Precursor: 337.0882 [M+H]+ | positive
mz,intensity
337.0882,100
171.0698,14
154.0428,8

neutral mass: 336.0812
candidate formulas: C15H17ClN4OS (-0.7 ppm), C12H20N2O5S2 (-1.3 ppm), C12H17F5O3S (-2.8 ppm), C13H21O6PS (+3.8 ppm), C17H18Cl2N2O (+3.9 ppm); 52 CHNOPSFCl formulas within 5 ppm
formula: C15H17ClN4OS
fragments: 171.0698 C6H11N4S+, 154.0428 C6H8N3S+
smiles: Cc1nnc(N2CC(NC(=O)CCc3cccc(Cl)c3)C2)s1
name: 3-(3-Chlorophenyl)-N-[1-(5-methyl-1,3,4-thiadiazol-2-yl)azetidin-3-yl]propanamide
instrument: Orbitrap ID-X
collision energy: NCE 20%
